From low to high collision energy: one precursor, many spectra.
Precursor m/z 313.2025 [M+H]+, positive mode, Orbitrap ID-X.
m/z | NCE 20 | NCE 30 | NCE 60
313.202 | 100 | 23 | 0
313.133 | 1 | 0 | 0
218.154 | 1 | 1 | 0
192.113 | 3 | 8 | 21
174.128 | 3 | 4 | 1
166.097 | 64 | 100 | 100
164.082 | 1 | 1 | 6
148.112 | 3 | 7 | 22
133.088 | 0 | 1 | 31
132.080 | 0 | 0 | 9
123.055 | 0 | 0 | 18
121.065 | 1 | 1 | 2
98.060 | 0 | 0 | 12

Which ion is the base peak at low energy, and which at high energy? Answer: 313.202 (C18H25N4O+) and 166.097 (C8H12N3O+), respectively.
FORMULA	C18H24N4O
SMILES	Cc1ccc(C)c(N2CCN(c3nc(=O)c(C)c(C)[nH]3)CC2)c1
